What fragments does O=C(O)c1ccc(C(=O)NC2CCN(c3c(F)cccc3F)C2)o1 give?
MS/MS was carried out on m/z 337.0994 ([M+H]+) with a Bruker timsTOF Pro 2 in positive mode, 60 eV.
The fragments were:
strong (>30%): 120.0251 140.0311
medium (5-30%): 95.0133 95.0295 100.0186 113.0206 127.0362 139.0035 142.0470 148.0315 180.0632 182.0786
weak (<5%): 75.0236 102.0342 133.0460 154.0468
CCS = 174.9
